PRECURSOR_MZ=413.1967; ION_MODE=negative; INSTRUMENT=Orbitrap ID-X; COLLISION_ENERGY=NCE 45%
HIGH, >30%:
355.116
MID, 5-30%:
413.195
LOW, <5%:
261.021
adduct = [M-H]-
neutral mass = 414.2042
formula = C24H30O6
np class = Polyketides; Phloroglucinols
groups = ketone, phenol, benzene ring
smiles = CC(C)C(=O)c1c(O)cc(O)c2c1OC1=C(C(=O)C(C)(C)C(=O)C1(C)C)C2C(C)C
name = Myrtucommulone B
